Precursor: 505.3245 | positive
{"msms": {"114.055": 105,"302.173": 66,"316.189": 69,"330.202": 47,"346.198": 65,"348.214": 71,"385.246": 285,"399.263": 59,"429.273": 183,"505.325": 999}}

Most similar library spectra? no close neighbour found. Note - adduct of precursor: [M+H]+. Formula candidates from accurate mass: C24H40N8O4 (-0.1 ppm), C20H45FN4O9 (+0.3 ppm), C25H46F5O2P (+3.3 ppm), C18H42F2N8O6 (-4.6 ppm); 60 CHNOPSFCl formulas within 5 ppm. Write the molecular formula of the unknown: C24H40N8O4. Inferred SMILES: OCCN(CCO)c1nc(N2CCCCC2)c2nc(N(CCO)CCO)nc(N3CCCCC3)c2n1. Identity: dipyridamole. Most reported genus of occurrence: Prangos. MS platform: Orbitrap ID-X. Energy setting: NCE 20/60 merged.
